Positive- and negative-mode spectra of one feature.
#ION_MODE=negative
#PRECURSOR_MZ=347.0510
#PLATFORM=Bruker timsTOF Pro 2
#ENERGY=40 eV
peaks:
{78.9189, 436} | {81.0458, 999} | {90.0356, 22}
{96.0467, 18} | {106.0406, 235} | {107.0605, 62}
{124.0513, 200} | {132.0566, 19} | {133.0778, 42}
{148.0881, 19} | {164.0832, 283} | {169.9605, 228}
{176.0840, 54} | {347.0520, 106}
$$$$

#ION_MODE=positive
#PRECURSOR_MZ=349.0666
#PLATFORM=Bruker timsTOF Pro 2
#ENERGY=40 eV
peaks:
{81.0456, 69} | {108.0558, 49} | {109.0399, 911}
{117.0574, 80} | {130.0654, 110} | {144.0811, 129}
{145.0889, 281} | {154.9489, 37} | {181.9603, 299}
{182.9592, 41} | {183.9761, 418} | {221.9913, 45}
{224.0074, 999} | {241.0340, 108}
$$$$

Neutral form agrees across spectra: 348.0583 from 347.0510 as [M-H]-, 348.0593 from 349.0666 as [M+H]+.
1. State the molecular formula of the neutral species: C15H17BrN4O
2. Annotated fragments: from the [M-H]- precursor, 169.9605 C6H5BrN-; 164.0832 C8H10N3O-; 106.0406 C5H4N3-; 81.0458 C4H5N2-; 78.9189 Br-
3. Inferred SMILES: Cc1nc(C(=O)NC2CCN(c3ccccc3Br)C2)c[nH]1
